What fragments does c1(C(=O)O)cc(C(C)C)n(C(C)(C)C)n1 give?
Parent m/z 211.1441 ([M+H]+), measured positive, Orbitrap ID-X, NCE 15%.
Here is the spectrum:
155.082 (100), 137.071 (8), 57.070 (9)
